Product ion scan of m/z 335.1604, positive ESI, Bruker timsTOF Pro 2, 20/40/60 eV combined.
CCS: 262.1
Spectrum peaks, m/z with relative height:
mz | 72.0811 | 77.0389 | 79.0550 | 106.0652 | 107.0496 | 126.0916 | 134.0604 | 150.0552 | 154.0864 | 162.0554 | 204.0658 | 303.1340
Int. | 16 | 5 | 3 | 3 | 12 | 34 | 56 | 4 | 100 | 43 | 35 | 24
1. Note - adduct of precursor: [M+H]+
2. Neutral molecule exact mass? 334.1529
3. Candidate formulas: C13H18F4N6 (+0.6 ppm), C17H22N2O5 (+0.8 ppm), C12H25F3N2O3S (-2.0 ppm); 50 CHNOPSFCl formulas within 10 ppm
4. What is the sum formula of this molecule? C17H22N2O5
5. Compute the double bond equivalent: 8
6. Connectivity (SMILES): COC(=O)C(C)(C)N(C)C(=O)CCN1C(=O)COc2ccccc21
